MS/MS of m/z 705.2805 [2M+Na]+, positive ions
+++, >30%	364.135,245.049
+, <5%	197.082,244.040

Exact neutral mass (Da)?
341.1449
Which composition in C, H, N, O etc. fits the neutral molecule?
C20H23NO2S
Label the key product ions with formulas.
364.135 C20H23NNaO2S+
Note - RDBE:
10
What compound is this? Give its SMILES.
Cc1ccc(C)cc1CS(=O)CC(=O)N1CCc2ccccc2C1
Instrument:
Bruker timsTOF Pro 2
CE:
40 eV
CCS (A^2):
266.1
